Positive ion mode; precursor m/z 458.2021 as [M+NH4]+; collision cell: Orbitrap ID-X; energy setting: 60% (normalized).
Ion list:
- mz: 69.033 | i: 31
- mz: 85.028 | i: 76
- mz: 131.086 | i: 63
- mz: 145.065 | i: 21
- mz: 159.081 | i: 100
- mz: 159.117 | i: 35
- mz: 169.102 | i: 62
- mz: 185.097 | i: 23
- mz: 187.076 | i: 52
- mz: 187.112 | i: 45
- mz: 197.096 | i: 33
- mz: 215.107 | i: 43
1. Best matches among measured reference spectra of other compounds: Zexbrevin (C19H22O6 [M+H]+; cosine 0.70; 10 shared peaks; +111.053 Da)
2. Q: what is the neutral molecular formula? C21H28O10
3. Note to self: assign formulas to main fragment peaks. 159.081 C11H11O+, 131.086 C10H11+, 85.028 C4H5O2+
4. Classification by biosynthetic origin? Terpenoids > Sesquiterpenoids > Guaiane sesquiterpenoids
5. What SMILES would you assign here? CC1=C2C(=O)C=C(COC3OC(CO)C(O)C(O)C3O)C2C2OC(=O)C(C)C2C(O)C1
6. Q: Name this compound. Cichorioside B
7. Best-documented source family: Asteraceae
